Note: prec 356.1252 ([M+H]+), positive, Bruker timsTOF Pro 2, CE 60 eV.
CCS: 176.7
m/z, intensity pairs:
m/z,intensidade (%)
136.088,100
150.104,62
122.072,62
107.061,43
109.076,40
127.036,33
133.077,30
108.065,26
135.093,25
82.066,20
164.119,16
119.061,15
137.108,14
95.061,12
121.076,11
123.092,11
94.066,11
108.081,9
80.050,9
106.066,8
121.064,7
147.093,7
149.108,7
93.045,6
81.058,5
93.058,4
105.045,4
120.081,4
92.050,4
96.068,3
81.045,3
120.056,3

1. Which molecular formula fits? C16H19F2N3O2S
2. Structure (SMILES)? CN(C1CCCc2c1cnn2C)S(=O)(=O)Cc1c(F)cccc1F
